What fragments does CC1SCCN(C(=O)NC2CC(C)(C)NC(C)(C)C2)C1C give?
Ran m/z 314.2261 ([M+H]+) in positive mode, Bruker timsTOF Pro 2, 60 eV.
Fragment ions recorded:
(87.027,100) <C4H7S+> | (81.071,35) <C6H9+> | (115.058,33) <C6H11S+> | (104.017,23) <C3H6NOS+> | (102.038,12) <C4H8NS+> |
(123.118,10) <C9H15+> | (79.055,10) <C6H7+> | (116.054,8) <C5H10NS+> | (85.012,8) <C4H5S+> | (76.022,7) <C2H6NS+> |
(110.061,6) <C6H8NO+> | (95.086,5) <C7H11+>
CCS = 178.8
